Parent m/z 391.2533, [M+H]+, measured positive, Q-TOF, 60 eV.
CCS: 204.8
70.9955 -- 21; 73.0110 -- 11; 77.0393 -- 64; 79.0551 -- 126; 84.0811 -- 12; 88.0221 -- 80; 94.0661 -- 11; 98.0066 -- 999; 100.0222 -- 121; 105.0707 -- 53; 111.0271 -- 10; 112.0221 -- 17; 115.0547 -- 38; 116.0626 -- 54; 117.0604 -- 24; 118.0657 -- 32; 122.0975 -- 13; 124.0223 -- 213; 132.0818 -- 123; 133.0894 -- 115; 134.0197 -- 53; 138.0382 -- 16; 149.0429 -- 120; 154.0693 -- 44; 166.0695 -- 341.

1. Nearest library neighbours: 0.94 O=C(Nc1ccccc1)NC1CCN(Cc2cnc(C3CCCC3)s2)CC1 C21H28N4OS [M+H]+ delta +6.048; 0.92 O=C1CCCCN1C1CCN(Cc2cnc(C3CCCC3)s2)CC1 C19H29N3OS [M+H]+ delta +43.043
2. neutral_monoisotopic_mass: 390.2453
3. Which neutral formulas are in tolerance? C21H34N4OS (+1.8 ppm), C11H32F2N10OS (+2.8 ppm), C15H34ClF3N6 (-6.5 ppm), C18H38N4OS2 (-6.9 ppm), C21H31FN4O2 (+7.5 ppm); 36 CHNOPSFCl formulas within 10 ppm
4. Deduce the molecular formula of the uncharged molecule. C21H34N4OS
5. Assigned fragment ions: 166.0695 C9H12NS+, 124.0223 C6H6NS+, 98.0066 C4H4NS+
6. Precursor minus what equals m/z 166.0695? C12H23N3O
7. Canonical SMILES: O=C(NC1CCCCC1)NC1CCN(Cc2cnc(C3CCCC3)s2)CC1
